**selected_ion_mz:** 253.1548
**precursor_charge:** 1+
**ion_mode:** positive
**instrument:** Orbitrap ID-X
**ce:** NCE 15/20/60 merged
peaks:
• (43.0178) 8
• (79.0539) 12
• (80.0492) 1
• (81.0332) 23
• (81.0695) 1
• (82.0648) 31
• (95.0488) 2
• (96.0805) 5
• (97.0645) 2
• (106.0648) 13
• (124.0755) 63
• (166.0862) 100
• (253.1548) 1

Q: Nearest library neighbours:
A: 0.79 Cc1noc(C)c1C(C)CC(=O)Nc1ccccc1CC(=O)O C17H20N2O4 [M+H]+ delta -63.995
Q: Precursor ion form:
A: [M+H]+
Q: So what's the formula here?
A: C13H20N2O3
Q: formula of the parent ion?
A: C13H21N2O3+
Q: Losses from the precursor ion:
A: C4H9NO (morpholine) to 166.0862
Q: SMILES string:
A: CC(=O)NCC(c1ccc(C)o1)N1CCOCC1
